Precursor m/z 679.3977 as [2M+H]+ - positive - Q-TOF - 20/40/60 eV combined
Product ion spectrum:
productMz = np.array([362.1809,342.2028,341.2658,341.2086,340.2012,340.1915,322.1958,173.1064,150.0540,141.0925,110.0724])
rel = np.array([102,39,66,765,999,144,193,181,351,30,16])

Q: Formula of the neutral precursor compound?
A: C20H25N3O2
Q: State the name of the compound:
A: 2-ethyl-1-(3-methoxy-5-methylpyridine-2-carbonyl)-4-phenylpiperazine
Q: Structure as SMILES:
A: c1nc(C(=O)N2CCN(c3ccccc3)CC2CC)c(OC)cc1C
